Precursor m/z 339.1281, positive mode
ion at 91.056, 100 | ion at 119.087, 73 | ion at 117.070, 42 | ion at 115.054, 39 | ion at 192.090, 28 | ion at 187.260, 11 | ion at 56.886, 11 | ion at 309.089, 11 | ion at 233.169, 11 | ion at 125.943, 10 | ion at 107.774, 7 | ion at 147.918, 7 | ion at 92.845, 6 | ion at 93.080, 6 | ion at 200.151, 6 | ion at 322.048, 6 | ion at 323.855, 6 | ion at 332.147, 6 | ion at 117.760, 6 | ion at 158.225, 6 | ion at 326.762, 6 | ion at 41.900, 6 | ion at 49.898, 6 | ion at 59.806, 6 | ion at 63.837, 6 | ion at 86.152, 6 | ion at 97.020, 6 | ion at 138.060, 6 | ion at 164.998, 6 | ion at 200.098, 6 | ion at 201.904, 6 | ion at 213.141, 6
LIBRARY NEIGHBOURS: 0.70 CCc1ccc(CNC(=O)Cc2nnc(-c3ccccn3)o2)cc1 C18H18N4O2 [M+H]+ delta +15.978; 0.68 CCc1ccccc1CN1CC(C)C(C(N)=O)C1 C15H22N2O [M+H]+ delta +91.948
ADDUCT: [M+H]+
NEUTRAL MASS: 338.1201
FORMULA: C18H18N4OS
FRAGMENTS: 119.087 C9H11+, 117.070 C9H9+, 115.054 C9H7+
GROUPS: amide, benzene ring, thiazole
SMILES: CCc1ccc(CN(C)C(=O)c2csc(-c3cnccn3)n2)cc1
INSTRUMENT: Bruker timsTOF Pro 2
COLLISION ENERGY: stepped 20/40/60 eV
CCS: 257.7
